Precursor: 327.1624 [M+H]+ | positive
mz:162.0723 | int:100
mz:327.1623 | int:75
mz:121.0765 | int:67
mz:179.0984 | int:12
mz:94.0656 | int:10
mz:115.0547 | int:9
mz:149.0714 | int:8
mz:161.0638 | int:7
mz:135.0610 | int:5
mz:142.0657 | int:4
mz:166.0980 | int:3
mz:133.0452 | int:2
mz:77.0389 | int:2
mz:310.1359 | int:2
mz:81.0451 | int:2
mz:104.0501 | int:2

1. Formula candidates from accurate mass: C10H21ClF2N8 (+1.7 ppm), C18H19FN4O (+2.6 ppm), C14H25ClF2N2O2 (-6.6 ppm), C17H27ClN2S (-9.9 ppm); 40 CHNOPSFCl formulas within 10 ppm
2. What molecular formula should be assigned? C18H19FN4O
3. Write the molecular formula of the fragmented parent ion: C18H20FN4O+
4. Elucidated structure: O=C(NCCc1c[nH]c2ccc(F)cc12)C1CCc2cn[nH]c2C1
5. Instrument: Bruker timsTOF Pro 2
6. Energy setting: stepped 20/40/60 eV
7. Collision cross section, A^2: 171.7
